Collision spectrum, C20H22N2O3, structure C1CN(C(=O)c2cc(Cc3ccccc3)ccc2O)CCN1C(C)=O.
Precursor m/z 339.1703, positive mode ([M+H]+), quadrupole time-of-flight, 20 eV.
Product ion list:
- dominant (over 30%): 211.076
- intermediate (5 to 30%): 105.070 / 129.103 / 172.097 / 339.169
- minor (up to 5%): 222.123
CCS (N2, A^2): 181.5
